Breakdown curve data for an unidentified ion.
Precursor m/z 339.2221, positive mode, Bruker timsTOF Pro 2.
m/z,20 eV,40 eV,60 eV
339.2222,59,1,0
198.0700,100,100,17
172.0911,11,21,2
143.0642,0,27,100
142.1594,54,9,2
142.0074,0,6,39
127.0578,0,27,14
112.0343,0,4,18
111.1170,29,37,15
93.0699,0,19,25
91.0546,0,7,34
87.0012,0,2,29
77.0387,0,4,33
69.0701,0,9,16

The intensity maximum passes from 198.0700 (C8H12N3OS+) at low energy to 143.0642 (C6H11N2S+) at high energy.
ADDUCT	[M+H]+
FORMULA	C17H30N4OS
SMILES	CC(C1CCCCC1)N(C)C(=O)NCc1nnc(C(C)(C)C)s1
NAME	3-[(5-tert-butyl-1,3,4-thiadiazol-2-yl)methyl]-1-(1-cyclohexylethyl)-1-methylurea
